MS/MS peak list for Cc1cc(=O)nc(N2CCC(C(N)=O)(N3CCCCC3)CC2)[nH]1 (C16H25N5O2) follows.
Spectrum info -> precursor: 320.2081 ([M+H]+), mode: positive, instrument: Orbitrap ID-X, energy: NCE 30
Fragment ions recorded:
98.0600 636 = C5H8NO+, 138.0662 105 = C6H8N3O+, 138.1277 61 = C9H16N+, 190.0975 182 = C10H12N3O+, 206.0924 999 = C10H12N3O2+, 235.1191 254 = C11H15N4O2+, 275.1868 305 = C15H23N4O+, 320.2081 139 = C16H26N5O2+
